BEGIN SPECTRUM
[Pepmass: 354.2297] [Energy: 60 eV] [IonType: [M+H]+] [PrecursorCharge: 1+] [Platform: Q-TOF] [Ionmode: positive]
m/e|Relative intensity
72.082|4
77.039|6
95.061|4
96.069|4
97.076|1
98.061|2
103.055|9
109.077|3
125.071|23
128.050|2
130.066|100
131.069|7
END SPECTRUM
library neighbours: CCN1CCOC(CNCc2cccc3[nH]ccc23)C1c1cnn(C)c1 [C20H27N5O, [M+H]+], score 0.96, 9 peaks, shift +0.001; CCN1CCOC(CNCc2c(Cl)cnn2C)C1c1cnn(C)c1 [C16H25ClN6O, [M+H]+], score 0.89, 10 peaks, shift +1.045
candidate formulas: C20H27N5O (+2.4 ppm), C19H32ClN3O (-2.7 ppm), C16H33ClFN3O2 (-6.0 ppm), C19H31NO5 (+6.2 ppm), C17H33F2NO2S (+6.8 ppm); 21 CHNOPSFCl formulas within 10 ppm
formula: C20H27N5O
precursor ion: C20H28N5O+
rdbe: 10
groups: secondary amine; tertiary amine; benzene ring; indole; morpholine; pyrazole
name: {[(2S,3S)-4-ethyl-3-(1-methyl-1H-pyrazol-4-yl)morpholin-2-yl]methyl}[(1H-indol-7-yl)methyl]amine
smiles: CCN1CCOC(CNCc2cccc3cc[nH]c23)C1c1cnn(C)c1
